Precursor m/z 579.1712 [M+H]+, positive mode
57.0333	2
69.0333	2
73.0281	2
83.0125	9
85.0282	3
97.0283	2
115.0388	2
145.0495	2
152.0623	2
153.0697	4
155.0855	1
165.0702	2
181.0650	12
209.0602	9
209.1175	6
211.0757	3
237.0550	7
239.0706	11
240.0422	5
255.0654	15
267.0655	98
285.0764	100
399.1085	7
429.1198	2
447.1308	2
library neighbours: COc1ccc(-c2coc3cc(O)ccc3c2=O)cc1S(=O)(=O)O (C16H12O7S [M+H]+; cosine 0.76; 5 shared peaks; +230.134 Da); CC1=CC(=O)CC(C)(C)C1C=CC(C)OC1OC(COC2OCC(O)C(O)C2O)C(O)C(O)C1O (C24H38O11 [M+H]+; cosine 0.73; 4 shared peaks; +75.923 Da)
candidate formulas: C23H27ClN8O8 (-0.2 ppm), C27H30O14 (+0.6 ppm), C19H33F2N4O10PS (+2.8 ppm), C27H30ClF2N4O4P (-3.8 ppm); 396 CHNOPSFCl formulas within 5 ppm
formula: C27H30O14
class: Anthraquinones
groups: ketone; alcohol; methoxy; glycoside; benzene ring
name: damnacanthol-3-O-beta-primeveroside
smiles: c1c(OC2OC(COC3OCC(O)C(O)C3O)C(O)C(O)C2O)c(CO)c(OC)c2c1C(=O)c1ccccc1C2=O
main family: Rubiaceae
instrument: Orbitrap ID-X
collision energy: NCE 15/20/60 merged
